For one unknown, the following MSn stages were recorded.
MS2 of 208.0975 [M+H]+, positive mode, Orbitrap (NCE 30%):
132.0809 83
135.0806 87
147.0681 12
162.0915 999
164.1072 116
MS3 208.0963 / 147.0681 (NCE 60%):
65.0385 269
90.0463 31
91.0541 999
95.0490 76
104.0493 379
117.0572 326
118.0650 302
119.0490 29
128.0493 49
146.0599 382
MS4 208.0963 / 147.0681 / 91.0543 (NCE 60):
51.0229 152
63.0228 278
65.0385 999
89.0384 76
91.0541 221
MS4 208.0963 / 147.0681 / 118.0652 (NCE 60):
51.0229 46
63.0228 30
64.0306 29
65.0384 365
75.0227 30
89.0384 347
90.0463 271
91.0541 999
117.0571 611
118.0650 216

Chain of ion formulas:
C11H14NO3+, minus C2H5O2 gives C9H9NO+, minus C2H2NO gives C7H7+
C11H14NO3+, minus C2H5O2 gives C9H9NO+, minus CHO gives C8H8N+
- Determine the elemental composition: C11H13NO3
- Best-matching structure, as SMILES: COc1cccc2c1CCNC2C(=O)O
